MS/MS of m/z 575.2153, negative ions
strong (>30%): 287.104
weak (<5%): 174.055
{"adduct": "[2M-H]-", "formula": "C15H16N2O4", "fragments": "287.104 C15H15N2O4-", "smiles": "Cn1cc(C(=O)N2CCOCC2C(=O)O)c2ccccc21", "name": "4-(1-methyl-1H-indole-3-carbonyl)morpholine-3-carboxylic acid", "instrument": "Bruker timsTOF Pro 2", "collision_energy": "20 eV", "ccs": "225.1"}
